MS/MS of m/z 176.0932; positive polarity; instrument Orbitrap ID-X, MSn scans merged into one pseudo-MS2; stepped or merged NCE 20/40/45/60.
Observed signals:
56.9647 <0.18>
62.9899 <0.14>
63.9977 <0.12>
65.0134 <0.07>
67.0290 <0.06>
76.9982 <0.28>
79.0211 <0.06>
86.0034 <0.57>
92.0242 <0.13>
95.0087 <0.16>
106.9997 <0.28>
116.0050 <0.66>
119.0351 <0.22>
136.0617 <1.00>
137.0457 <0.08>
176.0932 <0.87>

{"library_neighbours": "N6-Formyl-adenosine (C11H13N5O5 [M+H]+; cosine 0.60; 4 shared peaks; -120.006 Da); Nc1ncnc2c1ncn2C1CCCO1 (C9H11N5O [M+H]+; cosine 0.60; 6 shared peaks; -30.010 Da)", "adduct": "[M+H]+", "formula": "C8H9N5", "rdbe": "7", "class": "Imidazopyrimidines / Purines and purine derivatives", "groups": "imidazole; pyrimidine", "smiles": "CC=Cn1cnc2c(N)ncnc21", "name": "(Z)-9-Propenyladenine"}
